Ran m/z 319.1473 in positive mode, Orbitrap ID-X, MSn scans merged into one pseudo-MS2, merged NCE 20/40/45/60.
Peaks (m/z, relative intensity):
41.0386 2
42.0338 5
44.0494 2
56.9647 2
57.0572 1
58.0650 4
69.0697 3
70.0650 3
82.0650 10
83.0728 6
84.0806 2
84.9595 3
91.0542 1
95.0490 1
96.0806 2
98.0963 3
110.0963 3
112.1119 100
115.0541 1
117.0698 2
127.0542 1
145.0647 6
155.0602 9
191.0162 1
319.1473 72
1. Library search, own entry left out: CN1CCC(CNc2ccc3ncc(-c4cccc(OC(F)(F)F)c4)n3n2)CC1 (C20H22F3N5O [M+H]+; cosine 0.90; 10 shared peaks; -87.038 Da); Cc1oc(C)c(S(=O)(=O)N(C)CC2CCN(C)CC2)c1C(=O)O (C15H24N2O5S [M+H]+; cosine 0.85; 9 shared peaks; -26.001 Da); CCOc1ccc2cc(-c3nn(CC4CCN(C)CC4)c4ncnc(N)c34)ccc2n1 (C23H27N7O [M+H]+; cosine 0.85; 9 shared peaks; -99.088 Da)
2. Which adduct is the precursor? [M+H]+
3. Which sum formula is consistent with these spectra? C17H22N2O2S
4. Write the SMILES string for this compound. CN1CCC(CNS(=O)(=O)c2cccc3ccccc23)CC1
